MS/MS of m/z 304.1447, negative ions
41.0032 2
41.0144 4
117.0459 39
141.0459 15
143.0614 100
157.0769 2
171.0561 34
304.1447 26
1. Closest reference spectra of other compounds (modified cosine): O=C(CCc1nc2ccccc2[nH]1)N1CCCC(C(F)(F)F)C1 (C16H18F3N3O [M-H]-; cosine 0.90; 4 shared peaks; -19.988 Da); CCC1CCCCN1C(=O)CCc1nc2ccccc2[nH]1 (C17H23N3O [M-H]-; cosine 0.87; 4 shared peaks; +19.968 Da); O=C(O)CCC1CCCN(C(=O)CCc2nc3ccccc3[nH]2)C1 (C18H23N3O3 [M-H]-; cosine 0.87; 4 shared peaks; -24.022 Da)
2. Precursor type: [M-H]-
3. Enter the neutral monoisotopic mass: 305.1528
4. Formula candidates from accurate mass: C11H23N5O3S (-0.6 ppm), C14H19F4N3 (+1.5 ppm), C19H19N3O (-2.7 ppm), C13H24ClF4N (-4.5 ppm); 10 CHNOPSFCl formulas within 5 ppm
5. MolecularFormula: C19H19N3O
6. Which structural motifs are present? lactam; benzene ring; imidazole
7. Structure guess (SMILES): Cc1cccc(N2CC(c3nc4ccccc4[nH]3)CC2=O)c1C
8. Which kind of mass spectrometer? Orbitrap ID-X, MSn scans merged into one pseudo-MS2
9. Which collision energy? NCE 20/40/45/60 merged
